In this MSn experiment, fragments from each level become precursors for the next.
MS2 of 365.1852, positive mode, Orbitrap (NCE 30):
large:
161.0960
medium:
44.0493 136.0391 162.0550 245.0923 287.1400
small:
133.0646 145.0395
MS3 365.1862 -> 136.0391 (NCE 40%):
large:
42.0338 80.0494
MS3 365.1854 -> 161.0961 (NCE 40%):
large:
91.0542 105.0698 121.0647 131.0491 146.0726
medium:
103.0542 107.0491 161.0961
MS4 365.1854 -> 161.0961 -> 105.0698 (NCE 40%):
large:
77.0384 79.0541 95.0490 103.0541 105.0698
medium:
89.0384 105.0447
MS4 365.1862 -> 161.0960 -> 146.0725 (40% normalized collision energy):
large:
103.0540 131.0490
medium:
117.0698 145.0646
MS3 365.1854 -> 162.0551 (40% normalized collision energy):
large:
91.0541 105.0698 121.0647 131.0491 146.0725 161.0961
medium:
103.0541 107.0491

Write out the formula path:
C22H25N2O3+ -(C11H12N2O2)-> C11H13O+ -(C3H4O)-> C8H9+
C22H25N2O3+ -(C11H12N2O2)-> C11H13O+ -(CH3)-> C10H10O+
C22H25N2O3+ -(C13H17NO)-> C9H8NO2+
Adduct: [M+H]+
Formula: C22H24N2O3
Smiles: C1(CNC(=O)C2CN(C)C(=O)c3ccccc32)(c2ccccc2OC)CC1
